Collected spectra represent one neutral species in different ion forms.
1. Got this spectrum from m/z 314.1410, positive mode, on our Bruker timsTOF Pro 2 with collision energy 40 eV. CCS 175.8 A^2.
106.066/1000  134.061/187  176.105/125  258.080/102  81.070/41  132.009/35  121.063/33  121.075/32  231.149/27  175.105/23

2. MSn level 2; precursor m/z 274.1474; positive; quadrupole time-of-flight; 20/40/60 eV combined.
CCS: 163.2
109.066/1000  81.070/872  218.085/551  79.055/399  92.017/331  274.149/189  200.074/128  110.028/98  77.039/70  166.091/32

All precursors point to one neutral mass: 291.1518 from 314.1410 as [M+Na]+; 291.1507 from 274.1474 as [M+H-H2O]+.
formula	C13H25NO4S
fragments	from the [M+H-H2O]+ precursor, 218.085 C9H16NO3S+, 109.066 C7H9O+, 92.017 C2H6NOS+, 81.070 C6H9+, 79.055 C6H7+
smiles	CC(C)(C)S(=O)(=O)CCNC(=O)C1(O)CCCCC1
